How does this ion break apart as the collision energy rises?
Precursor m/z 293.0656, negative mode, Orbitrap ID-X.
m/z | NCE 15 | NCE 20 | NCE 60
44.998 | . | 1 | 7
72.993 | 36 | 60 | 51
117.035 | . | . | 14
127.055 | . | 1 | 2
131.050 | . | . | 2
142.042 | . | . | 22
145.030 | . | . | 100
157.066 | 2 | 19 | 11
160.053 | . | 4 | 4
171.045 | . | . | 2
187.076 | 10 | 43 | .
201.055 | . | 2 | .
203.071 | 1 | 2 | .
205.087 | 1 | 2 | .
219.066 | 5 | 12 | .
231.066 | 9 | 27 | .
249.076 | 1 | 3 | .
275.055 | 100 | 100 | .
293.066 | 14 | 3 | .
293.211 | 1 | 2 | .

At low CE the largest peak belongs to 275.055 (C14H11O6-); by high CE, 145.030 (C9H5O2-) is largest.
ADDUCT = [M-H]-
FRAGMENTS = 275.055 C14H11O6-, 231.066 C13H11O4-, 219.066 C12H11O4-, 187.076 C12H11O2-, 145.030 C9H5O2-, 142.042 C10H6O-, 72.993 C2HO3-
FORMULA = C14H14O7
SMILES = c1c(CC(O)C(=O)O)oc(=O)c2c(OC)cc(OC)cc12
